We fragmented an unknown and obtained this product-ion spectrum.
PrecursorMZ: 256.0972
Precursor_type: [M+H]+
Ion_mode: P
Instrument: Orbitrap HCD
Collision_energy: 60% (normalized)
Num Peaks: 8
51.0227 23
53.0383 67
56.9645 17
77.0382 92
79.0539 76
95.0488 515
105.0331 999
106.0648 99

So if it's [M+H]+, the molecule itself is 256.0972 - 1.0073 = 255.0899 Da.
Searched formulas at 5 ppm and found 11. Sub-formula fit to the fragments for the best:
C8H13N7OS -1.2 ppm, 99%
C15H13NO3 +1.5 ppm, 99%
C12H14FNO4 -3.0 ppm, 99%
Coverage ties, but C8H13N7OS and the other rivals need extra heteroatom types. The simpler C15H13NO3 is right (+1.5 ppm; RDBE 10).
Fragment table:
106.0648 C7H8N+, loss of C8H6O3
105.0331 C7H5O+, loss of C8H9NO2; benzoyl
79.0539 C6H7+, loss of C9H7NO3
77.0382 C6H5+, loss of C9H9NO3; phenyl
Putative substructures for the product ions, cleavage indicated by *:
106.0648 *NC(*)c1ccccc1
105.0331 *C(=O)c1ccccc1
Q: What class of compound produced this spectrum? Benzenoids > Benzene and substituted derivatives > Benzoic acids and derivatives
Pretty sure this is O=C(NC(C(=O)O)c1ccccc1)c1ccccc1 - formula checks out as C15H13NO3.
